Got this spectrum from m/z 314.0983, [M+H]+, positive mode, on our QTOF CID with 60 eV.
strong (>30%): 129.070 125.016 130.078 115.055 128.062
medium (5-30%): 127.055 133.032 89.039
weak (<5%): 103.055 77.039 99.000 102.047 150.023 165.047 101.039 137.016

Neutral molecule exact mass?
313.0903
Elemental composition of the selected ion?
C15H21ClNO2S+
Peak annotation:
130.078 C10H10+; 129.070 C10H9+; 125.016 C7H6Cl+
Calculated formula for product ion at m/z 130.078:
C10H10+
Mass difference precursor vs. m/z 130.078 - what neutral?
C5H11ClNO2S
Which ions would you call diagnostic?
125.016 = chlorobenzyl, 77.039 = phenyl
Write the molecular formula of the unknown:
C15H20ClNO2S
How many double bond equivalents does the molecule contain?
6
Annotated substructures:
tertiary amine, benzene ring, pyrrolidine, aryl chloride
Annotated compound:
3-{[2-(2-chlorophenyl)pyrrolidin-1-yl]methyl}-1lambda6-thiolane-1,1-dione
Top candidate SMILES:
O=S1(=O)CCC(CN2CCCC2c2ccccc2Cl)C1
